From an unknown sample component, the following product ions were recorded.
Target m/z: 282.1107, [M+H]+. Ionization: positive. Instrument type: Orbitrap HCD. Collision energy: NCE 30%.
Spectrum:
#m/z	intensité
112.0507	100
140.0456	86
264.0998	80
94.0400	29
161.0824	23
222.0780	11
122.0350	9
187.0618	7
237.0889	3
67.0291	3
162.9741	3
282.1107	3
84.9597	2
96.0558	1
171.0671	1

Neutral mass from [M+H]+: 282.1107 - 1.0073 = 281.1034 Da.
How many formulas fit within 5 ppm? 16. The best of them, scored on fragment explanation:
C10H12FN7O2 -0.8 ppm, 73%
C11H16N5O2P -2.6 ppm, 73%
C13H11N7O +3.3 ppm, 75%
Given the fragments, C13H11N7O is the most plausible formula (+3.3 ppm; RDBE 12).
Sub-formulas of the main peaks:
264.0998 C13H10N7+, loss of water (H2O)
237.0889 C12H9N6+, loss of formamide (or NH3 + CO) (CH3NO)
187.0618 C9H7N4O+, loss of C4H5N3
161.0824 C8H9N4+, loss of C5H3N3O
122.0350 C5H4N3O+, loss of C8H8N4
94.0400 C4H4N3+, loss of C9H8N4O
Fragments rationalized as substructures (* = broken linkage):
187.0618 *C(=O)Nc1ccccc1-c1ncn[nH]1
161.0824 *Nc1ccccc1-c1ncn[nH]1
122.0350 *C(=O)c1nccnc1N
94.0400 *c1nccnc1N
Pretty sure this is Nc1nccnc1C(=O)Nc1ccccc1-c1ncn[nH]1 - formula checks out as C13H11N7O.
